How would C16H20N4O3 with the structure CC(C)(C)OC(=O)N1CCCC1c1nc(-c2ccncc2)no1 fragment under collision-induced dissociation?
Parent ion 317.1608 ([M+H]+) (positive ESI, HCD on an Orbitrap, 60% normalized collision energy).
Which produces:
ABUNDANT, above 30% of base peak: [70.0648 [C4H8N+]	105.0444 [C6H5N2+]	148.0502 [C7H6N3O+]]
LESS ABUNDANT, 5-30%: [121.0393 [C6H5N2O+]	188.0818 [C10H10N3O+]	217.1086 [C11H13N4O+]]
LOW ABUNDANCE, below 5%: [114.0546 [C5H8NO2+]]
